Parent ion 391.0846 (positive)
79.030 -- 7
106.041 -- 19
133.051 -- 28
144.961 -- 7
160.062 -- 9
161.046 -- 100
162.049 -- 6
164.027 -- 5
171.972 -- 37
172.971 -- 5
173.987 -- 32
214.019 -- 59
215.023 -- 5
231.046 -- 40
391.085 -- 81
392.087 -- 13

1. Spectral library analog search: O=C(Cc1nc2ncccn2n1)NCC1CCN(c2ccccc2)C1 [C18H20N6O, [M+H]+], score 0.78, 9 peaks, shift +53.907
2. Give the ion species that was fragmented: [M+H]+
3. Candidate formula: C17H16Cl2N6O
4. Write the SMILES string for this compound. O=C(Cc1nc2ncccn2n1)NC1CCN(c2ccc(Cl)cc2Cl)C1
5. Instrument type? Bruker timsTOF Pro 2
6. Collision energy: stepped 20/40/60 eV
7. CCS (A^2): 193.3
